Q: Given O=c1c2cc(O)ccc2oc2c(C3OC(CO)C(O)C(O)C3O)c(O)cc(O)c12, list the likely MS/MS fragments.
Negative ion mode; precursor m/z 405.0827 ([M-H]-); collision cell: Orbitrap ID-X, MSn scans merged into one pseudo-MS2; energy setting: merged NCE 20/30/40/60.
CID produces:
m/z 185.0604:2 "C12H9O2-"; 198.0317:3 "C12H6O3-"; 213.0552:12 "C13H9O3-"; 227.0342:3 "C13H7O4-"; 228.0421:2 "C13H8O4-"; 243.0290:2 "C13H7O5-"; 255.0290:6 "C14H7O5-"; 256.0368:5 "C14H8O5-"; 257.0446:54 "C14H9O5-"; 269.0445:4 "C15H9O5-"; 285.0393:100 "C15H9O6-"; 297.0391:7 "C16H9O6-"; 315.0497:28 "C16H11O7-"; 327.0496:2 "C17H11O7-"; 405.0803:40 "C19H17O10-".
